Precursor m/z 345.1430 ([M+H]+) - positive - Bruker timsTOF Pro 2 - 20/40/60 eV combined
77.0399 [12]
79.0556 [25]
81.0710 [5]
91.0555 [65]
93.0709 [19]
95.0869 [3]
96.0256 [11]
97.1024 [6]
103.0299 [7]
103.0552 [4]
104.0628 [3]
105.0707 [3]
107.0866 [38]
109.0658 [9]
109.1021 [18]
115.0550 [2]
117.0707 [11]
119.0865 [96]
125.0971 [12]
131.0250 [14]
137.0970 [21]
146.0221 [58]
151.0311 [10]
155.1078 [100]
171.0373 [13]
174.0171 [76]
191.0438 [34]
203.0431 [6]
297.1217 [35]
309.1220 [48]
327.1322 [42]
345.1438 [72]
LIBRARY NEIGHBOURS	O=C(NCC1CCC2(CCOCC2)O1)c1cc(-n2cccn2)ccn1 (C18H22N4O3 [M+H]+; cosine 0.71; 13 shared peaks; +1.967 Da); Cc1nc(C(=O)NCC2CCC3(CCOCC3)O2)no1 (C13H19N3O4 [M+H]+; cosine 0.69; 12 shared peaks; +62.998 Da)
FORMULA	C16H19F3N2O3
SMILES	O=C(NCC12CCCC(CO)(CO1)C2)c1cccnc1C(F)(F)F
NAME	N-{[1-(hydroxymethyl)-6-oxabicyclo[3.2.1]octan-5-yl]methyl}-2-(trifluoromethyl)pyridine-3-carboxamide
